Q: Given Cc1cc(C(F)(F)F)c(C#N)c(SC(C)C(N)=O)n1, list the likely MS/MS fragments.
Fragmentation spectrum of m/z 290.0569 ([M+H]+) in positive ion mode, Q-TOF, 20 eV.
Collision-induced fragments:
ProductMz     I [%]       Ion
  245.036       100 C10H8F3N2S+
  247.032         6
  273.031        35 C11H8F3N2OS+
CCS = 156.9
